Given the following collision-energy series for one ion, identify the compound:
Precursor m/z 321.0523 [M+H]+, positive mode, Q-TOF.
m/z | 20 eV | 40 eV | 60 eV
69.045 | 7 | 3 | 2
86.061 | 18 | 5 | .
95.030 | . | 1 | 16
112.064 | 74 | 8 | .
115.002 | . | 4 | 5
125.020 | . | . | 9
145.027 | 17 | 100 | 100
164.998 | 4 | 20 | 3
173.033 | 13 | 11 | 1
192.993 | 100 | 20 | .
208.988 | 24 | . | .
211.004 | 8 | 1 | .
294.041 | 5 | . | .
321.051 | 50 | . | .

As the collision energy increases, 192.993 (C7H4F3OS+) gives way to 145.027 (C7H4F3+) as the dominant ion.
formula	C12H11F3N2O3S
smiles	Cc1noc(C)c1NS(=O)(=O)c1ccc(C(F)(F)F)cc1
